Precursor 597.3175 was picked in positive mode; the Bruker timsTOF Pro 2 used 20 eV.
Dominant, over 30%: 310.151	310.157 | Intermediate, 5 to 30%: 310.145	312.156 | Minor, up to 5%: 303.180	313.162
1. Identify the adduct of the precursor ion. [2M+Na]+
2. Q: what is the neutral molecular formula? C16H21N3O2
